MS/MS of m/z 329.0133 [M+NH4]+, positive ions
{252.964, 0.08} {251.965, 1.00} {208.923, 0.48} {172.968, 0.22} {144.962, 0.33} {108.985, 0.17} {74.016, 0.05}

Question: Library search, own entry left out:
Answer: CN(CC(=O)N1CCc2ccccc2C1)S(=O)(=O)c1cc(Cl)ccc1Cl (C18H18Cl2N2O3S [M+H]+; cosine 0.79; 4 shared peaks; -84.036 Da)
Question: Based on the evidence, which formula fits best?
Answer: C10H11Cl2NO4S
Question: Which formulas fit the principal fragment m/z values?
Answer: 251.965 C8H8Cl2NO2S+; 208.923 C6H3Cl2O2S+; 108.985 C6H2Cl+
Question: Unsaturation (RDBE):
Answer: 5
Question: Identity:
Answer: (3R)-3-(2,3-dichlorobenzenesulfonamido)butanoic acid
Question: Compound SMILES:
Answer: CC(CC(=O)O)NS(=O)(=O)c1cccc(Cl)c1Cl
Question: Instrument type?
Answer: Bruker timsTOF Pro 2
Question: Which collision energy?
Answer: stepped 20/40/60 eV
Question: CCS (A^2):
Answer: 168.1
